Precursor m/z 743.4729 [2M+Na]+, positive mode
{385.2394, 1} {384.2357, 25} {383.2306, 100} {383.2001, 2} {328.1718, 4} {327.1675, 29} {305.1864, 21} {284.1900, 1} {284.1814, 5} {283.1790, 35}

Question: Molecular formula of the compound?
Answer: C21H32N2O3
Question: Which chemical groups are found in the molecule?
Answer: amide, carbamate, benzene ring, pyrrolidine
Question: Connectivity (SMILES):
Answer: Cc1cccc(CC(=O)N2CC(C)C(C)(CNC(=O)OC(C)(C)C)C2)c1
Question: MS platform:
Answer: Bruker timsTOF Pro 2
Question: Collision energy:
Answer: 40 eV
Question: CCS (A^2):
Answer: 266.6
